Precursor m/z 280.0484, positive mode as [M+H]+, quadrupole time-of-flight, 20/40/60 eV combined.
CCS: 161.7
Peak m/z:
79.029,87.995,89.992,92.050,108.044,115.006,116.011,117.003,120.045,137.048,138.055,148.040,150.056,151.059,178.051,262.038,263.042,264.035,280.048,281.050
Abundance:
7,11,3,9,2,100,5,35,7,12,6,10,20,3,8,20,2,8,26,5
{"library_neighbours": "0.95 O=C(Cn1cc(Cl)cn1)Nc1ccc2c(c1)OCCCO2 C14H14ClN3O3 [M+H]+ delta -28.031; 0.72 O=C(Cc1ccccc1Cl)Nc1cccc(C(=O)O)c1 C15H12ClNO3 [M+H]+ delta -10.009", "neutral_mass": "279.0411", "formula": "C12H10ClN3O3", "fragments": "262.038 C12H9ClN3O2+, 150.056 C8H8NO2+, 115.006 C4H4ClN2+", "groups": "amide, benzene ring, pyrazole, aryl chloride", "smiles": "O=C(Cn1cc(Cl)cn1)Nc1ccc2c(c1)OCO2"}
